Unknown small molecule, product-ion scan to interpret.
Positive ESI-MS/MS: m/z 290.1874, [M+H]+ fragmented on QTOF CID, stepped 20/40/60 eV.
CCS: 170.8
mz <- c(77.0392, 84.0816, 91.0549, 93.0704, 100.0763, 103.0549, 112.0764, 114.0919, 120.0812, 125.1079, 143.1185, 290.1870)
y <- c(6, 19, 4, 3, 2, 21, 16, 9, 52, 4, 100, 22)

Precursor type [M+H]+; M(neutral) = 290.1874 - 1.0073 = 289.1801 Da.
10 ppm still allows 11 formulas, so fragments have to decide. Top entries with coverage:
C13H24FN3O3 -0.2 ppm, 65%
C16H23N3O2 +3.8 ppm, 100%
C13H27N3O2S -7.9 ppm, 65%
C9H20FN9O +9.1 ppm, 91%
Assigned: C16H23N3O2; ppm error +3.8; rings + double bonds 7.
Can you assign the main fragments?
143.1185 C7H15N2O+, loss of C9H9NO
120.0812 C8H10N+, loss of C8H14N2O2; phenylalanine immonium
112.0764 C6H10NO+, loss of C10H14N2O
103.0549 C8H7+, loss of C8H17N3O2
84.0816 C5H10N+, loss of C11H14N2O2; tetrahydropyridinium (piperidine type)
Parts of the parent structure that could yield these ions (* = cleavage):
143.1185 *N1CCCC(C(=O)NC)C1
120.0812 *C(N)Cc1ccccc1
103.0549 *C(*)Cc1ccccc1
84.0816 *C1CCCN(*)C1
Pretty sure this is CNC(=O)C1CCCN(C(=O)C(N)Cc2ccccc2)C1 - formula checks out as C16H23N3O2.
